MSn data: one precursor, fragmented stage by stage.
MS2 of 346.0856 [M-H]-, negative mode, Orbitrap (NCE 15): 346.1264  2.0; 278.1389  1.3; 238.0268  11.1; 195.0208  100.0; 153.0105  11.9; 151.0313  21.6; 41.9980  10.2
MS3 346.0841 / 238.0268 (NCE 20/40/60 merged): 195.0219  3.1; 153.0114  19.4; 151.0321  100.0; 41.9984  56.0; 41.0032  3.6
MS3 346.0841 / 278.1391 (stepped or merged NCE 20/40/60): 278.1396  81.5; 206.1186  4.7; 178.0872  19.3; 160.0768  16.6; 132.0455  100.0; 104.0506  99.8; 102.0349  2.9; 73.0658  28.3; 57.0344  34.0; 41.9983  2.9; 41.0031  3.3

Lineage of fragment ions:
C18H17ClNO4-, minus C7H8O gives C11H9ClNO3-
{"formula": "C18H18ClNO4", "smiles": "O=C(O)CC(CNC(=O)OCc1ccccc1)c1ccc(Cl)cc1"}
